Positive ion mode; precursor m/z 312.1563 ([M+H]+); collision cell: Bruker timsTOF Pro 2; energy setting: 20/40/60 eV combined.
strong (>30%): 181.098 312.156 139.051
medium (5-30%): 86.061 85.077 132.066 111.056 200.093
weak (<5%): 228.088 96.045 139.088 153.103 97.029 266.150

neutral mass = 311.1481
formula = C14H21N3O5
smiles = CCCc1noc(CCCC(=O)N2CCOC(C(=O)O)C2)n1
